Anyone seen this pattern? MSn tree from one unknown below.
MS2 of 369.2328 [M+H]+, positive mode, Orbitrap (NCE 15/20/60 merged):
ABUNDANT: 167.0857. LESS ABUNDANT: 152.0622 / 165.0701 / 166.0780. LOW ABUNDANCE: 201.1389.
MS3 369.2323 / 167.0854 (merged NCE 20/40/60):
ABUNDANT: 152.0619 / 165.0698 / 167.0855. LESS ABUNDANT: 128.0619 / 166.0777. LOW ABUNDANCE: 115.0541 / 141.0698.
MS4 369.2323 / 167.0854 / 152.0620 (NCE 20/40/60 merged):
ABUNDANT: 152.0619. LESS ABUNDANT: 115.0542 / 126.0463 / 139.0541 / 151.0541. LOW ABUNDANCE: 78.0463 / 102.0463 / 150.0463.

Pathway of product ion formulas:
C26H29N2+, minus C13H18N2 gives C13H11+, minus CH3 gives C12H8+
- what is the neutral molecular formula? C26H28N2
- What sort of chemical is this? Benzene and substituted derivatives / Diphenylmethanes
- SMILES: c1ccccc1C(c1ccccc1)N1CCN(CC=Cc2ccccc2)CC1
- So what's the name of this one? cinnarizine
